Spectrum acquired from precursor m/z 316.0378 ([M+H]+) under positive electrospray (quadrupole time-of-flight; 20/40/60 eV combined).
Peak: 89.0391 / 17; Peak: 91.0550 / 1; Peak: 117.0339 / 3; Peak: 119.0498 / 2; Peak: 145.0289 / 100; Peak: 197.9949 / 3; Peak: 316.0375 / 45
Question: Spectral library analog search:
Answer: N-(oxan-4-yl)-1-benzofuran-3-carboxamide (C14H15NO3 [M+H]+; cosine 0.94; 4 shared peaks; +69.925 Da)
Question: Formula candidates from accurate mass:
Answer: C15H10FN3S2 (+1.6 ppm), C16H10ClNO4 (+2.2 ppm), C8H15Cl2N5O2S (-5.8 ppm), C10H16F2NO2PS2 (-7.3 ppm); 74 CHNOPSFCl formulas within 10 ppm
Question: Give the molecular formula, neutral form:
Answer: C16H10ClNO4
Question: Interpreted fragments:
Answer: 197.9949 C8H5ClNO3+, 145.0289 C9H5O2+, 117.0339 C8H5O+, 89.0391 C7H5+
Question: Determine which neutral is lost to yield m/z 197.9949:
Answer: C8H6O
Question: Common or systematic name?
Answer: 4-(1-benzofuran-3-amido)-2-chlorobenzoic acid
Question: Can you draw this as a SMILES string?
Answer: O=C(O)c1ccc(NC(=O)c2coc3ccccc23)cc1Cl
